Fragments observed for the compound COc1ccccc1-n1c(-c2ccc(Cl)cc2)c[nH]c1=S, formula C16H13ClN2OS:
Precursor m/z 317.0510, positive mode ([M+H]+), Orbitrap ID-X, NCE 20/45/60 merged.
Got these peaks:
  (317.051) 100 [C16H14ClN2OS+]
  (285.025) 5 [C15H10ClN2S+]
  (269.048) 22
  (259.076) 7
  (258.068) 4
  (244.052) 6
  (234.079) 5
  (223.099) 6
  (152.026) 3
  (151.018) 9
  (125.015) 4 [C7H6Cl+]
  (117.057) 11
